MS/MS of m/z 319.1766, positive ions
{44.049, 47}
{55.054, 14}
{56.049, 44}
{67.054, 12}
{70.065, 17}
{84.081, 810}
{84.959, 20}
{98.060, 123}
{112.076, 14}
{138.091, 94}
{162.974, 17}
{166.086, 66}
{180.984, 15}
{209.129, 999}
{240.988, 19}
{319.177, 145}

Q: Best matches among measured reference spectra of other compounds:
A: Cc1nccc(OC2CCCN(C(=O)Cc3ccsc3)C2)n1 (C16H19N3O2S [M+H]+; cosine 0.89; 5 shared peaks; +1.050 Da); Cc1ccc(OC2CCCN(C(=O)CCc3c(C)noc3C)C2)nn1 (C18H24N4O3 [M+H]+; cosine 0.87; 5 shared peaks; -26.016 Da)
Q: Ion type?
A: [M+H]+
Q: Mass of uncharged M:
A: 318.1692
Q: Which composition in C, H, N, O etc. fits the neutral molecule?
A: C16H22N4O3
Q: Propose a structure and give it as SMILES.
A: Cc1ccc(OC2CCCN(C(=O)C3CC(=O)N(C)C3)C2)nn1
Q: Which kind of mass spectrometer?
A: Orbitrap ID-X
Q: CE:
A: NCE 15/20/30/60 merged
